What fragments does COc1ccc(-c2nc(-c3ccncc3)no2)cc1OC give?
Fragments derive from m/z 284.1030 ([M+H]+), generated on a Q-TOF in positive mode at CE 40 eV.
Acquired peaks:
79.0420/5; 105.0453/6; 120.0559/41; 121.0401/100; 122.0371/25; 211.0738/4; 239.0692/3; 240.0769/6; 268.0720/20; 284.1034/2
